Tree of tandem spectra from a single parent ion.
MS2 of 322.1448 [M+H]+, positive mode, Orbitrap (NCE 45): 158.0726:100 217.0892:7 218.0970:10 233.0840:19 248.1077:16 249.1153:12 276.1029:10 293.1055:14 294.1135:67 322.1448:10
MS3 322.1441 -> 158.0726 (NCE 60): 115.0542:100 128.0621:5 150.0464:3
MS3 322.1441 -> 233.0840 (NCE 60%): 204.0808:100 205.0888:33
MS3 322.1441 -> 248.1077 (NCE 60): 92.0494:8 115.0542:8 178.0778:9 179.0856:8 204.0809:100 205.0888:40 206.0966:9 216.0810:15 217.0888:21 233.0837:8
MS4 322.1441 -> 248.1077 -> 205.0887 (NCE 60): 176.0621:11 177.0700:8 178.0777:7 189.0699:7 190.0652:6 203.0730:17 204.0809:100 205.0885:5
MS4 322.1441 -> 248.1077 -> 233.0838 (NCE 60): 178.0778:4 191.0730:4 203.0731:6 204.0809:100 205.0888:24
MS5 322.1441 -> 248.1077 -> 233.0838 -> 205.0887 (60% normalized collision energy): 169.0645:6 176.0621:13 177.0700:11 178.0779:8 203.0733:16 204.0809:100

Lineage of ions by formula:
C20H20NO3+ -(C9H10NO2)-> C11H10O+
C20H20NO3+ -(C4H9O2)-> C16H11NO+
C20H20NO3+ -(C3H6O2)-> C17H14NO+ -(C2H3O)-> C15H11N+
C20H20NO3+ -(C3H6O2)-> C17H14NO+ -(CH3)-> C16H11NO+ -(CO)-> C15H11N+
- Best-fit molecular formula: C20H19NO3
- Compound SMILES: c1(Nc2cccc(C(=O)OCC)c2)cc(OC)cc2ccccc12
- Known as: CDC25B-IN-1
